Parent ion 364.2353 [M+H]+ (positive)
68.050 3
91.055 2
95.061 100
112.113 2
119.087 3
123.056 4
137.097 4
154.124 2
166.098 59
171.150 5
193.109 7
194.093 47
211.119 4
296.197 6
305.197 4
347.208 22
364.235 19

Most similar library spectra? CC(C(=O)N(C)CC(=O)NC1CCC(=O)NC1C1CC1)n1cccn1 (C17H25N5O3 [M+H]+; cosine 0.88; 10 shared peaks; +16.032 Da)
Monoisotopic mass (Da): 363.2270
What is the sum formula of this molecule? C18H29N5O3
Top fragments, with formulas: 194.093 C9H12N3O2+; 166.098 C8H12N3O+; 95.061 C5H7N2+
Structure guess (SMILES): CC(C(=O)N(C)CC(=O)NC(CC(N)=O)C1CCCCC1)n1cccn1
Instrument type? Bruker timsTOF Pro 2
Energy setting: 20/40/60 eV combined
CCS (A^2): 189.3
